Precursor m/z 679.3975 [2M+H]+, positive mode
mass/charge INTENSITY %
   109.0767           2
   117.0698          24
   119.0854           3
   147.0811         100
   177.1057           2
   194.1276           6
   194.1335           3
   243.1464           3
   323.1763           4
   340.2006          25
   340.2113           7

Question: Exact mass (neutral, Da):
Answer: 339.1947
Question: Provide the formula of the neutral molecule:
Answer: C20H25N3O2
Question: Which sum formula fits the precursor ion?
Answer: C40H51N6O4+
Question: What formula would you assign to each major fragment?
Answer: 147.0811 C10H11O+
Question: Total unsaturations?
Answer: 10
Question: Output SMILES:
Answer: O1CCc2c(cccc2Cn2nc(C)c(C3CCCC(=O)N3)c2C)C1
Question: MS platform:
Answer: Bruker timsTOF Pro 2
Question: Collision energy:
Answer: 60 eV
Question: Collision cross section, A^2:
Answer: 256.7
